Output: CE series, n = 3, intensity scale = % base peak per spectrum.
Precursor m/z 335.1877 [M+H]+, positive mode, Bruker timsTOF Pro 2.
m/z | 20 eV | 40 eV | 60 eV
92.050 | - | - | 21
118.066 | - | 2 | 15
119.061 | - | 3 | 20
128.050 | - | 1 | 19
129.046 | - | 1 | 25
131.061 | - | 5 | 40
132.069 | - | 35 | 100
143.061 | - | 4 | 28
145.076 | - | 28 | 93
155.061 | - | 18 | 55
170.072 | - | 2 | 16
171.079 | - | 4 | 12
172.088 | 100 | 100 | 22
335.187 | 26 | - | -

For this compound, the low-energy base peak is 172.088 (C10H10N3+) and the high-energy base peak is 132.069 (C8H8N2+).
{"formula": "C20H22N4O", "smiles": "Cc1cc(C)c(NC(=O)CNc2ccccc2-n2cccn2)c(C)c1"}
